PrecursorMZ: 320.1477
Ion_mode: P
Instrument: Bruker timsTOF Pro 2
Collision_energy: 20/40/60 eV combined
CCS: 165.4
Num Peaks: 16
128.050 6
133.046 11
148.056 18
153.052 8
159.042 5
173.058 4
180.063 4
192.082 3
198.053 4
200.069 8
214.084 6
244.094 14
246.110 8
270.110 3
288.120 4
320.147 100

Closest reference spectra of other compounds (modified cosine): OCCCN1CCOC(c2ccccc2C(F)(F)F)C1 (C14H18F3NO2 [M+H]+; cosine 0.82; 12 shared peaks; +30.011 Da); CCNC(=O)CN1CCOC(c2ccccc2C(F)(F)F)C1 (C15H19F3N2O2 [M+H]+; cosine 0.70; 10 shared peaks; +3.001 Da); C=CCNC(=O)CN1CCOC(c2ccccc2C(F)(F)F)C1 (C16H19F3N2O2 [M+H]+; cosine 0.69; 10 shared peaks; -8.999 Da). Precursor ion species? [M+H]+. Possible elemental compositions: C11H22N5O4P (-1.6 ppm), C15H20F3NO3 (+2.8 ppm), C17H21NO5 (-4.9 ppm), C13H17F4N5 (-5.0 ppm), C14H22FNO6 (-8.4 ppm); 38 CHNOPSFCl formulas within 10 ppm. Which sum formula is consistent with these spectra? C15H20F3NO3. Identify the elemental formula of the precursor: C15H21F3NO3+. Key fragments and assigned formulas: 246.110 C12H15F3NO+, 244.094 C12H13F3NO+, 200.069 C10H9F3N+. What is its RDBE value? 5. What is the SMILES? O(C)CC(O)CN1CCOC(c2ccccc2C(F)(F)F)C1.
